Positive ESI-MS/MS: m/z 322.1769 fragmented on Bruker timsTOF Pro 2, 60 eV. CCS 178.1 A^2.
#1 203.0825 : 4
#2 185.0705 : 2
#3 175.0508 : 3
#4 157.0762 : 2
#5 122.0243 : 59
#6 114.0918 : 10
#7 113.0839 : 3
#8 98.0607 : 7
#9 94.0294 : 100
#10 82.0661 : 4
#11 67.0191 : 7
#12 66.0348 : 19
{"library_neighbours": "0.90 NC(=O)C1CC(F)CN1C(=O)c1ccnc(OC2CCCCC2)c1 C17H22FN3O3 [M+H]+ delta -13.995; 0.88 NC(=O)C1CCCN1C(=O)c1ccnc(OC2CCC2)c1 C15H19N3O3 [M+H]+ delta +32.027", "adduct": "[M+H]+", "candidate_formulas": "C9H23N9O2S (+0.3 ppm), C16H23N3O4 (+2.4 ppm), C19H22F3N (-2.5 ppm), C11H23F4N3O3 (+6.4 ppm), C13H27N3O4S (-8.1 ppm); 25 CHNOPSFCl formulas within 10 ppm", "formula": "C16H23N3O4", "fragments": "203.0825 C11H11N2O2+; 122.0243 C6H4NO2+; 114.0918 C6H12NO+; 98.0607 C5H8NO+; 94.0294 C5H4NO+; 82.0661 C5H8N+; 67.0191 C4H3O+; 66.0348 C4H4N+", "smiles": "COCC1(C(N)=O)CCCN1C(=O)c1ccnc(OC(C)C)c1"}
